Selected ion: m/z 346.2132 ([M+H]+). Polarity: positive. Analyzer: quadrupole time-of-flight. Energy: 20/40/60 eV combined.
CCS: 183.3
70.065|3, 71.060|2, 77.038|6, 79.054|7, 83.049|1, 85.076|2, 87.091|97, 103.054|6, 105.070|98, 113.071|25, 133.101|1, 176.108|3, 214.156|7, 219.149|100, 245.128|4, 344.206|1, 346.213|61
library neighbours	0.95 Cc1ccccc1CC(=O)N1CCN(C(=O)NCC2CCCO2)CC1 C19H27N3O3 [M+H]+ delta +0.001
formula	C19H27N3O3
fragments	219.149 C13H19N2O+; 214.156 C10H20N3O2+; 113.071 C5H9N2O+; 105.070 C8H9+; 103.054 C8H7+; 87.091 C4H11N2+; 79.054 C6H7+; 77.038 C6H5+
name	4-[2-(4-methylphenyl)acetyl]-N-[(oxolan-2-yl)methyl]piperazine-1-carboxamide
smiles	c1cc(C)ccc1CC(=O)N1CCN(C(=O)NCC2CCCO2)CC1
